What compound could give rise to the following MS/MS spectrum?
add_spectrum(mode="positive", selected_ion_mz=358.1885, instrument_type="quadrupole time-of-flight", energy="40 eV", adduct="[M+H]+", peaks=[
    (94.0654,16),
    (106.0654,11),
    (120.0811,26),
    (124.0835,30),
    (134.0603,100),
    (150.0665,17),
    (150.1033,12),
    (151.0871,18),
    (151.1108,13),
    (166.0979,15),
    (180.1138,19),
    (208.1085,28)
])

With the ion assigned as [M+H]+, the free molecule has mass 358.1885 - 1.0073 = 357.1812.
Within 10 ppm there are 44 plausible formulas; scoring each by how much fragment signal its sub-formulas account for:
C15H24FN5O4 0.0 ppm, 100%
C18H23N5O3 +3.2 ppm, 100%
C16H20FN9 -3.8 ppm, 90%
C12H24N9O2P +6.1 ppm, 100%
C15H27N5O3S -6.3 ppm, 100%
Candidate C18H23N5O3 preferred (+3.2 ppm, RDBE 10); candidates such as C15H24FN5O4 achieve the same coverage only with more heteroatom kinds.
Peak-by-peak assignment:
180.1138 C9H14N3O+, loss of C9H10N2O2
166.0979 C8H12N3O+, loss of C10H12N2O2
151.0871 C8H11N2O+, loss of C10H13N3O2
150.1033 C8H12N3+, loss of C10H12N2O3
150.0665 C7H8N3O+, loss of C11H16N2O2
Parts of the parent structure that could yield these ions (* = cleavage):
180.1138 *C1CCc2nnn(CCOC)c2C1
150.1033 *CCn1nnc2c1CC(*)CC2
Identified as c1(C(C)C)ccoc1-c1noc(C2CCc3nnn(CCOC)c3C2)n1 (molecular formula C18H23N5O3).
Stereo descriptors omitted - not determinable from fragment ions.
